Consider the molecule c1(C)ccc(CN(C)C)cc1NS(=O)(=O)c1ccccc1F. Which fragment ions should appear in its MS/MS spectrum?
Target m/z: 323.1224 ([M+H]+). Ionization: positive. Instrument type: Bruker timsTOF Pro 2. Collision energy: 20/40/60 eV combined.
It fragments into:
tall at m/z 119.0739 278.0655 [C14H13FNO2S+].
medium at m/z 91.0553 95.0303 [C6H4F+] 118.0662 134.0610 323.1228 [C16H20FN2O2S+].
short at m/z 106.0662 158.9917 [C6H4FO2S+] 187.0923 194.0967 214.1035.
CCS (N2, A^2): 171.0
